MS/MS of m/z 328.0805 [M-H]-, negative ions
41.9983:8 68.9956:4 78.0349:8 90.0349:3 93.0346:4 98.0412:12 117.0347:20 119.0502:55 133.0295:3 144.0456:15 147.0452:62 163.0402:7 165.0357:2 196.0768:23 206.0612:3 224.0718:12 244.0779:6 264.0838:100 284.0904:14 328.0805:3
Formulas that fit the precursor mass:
C10H20FN3O4S2 (-0.5 ppm), C15H14F3NO4 (+0.9 ppm), C13H19N3O3S2 (+3.0 ppm), C11H16N5O5P (-3.4 ppm), C12H16ClN5O4 (-4.0 ppm); 35 CHNOPSFCl formulas within 5 ppm
Formula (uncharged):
C15H14F3NO4
Are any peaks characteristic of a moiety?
41.9983 = cyanate
Which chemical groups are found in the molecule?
carboxylic acid; amide; benzene ring; pyrrolidine; trifluoromethyl
Can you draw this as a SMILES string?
O=C(C1COc2ccccc21)N1CCC(C(=O)O)(C(F)(F)F)C1
Which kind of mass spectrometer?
Orbitrap ID-X, MSn scans merged into one pseudo-MS2
CE:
stepped or merged NCE 15/20/40/60
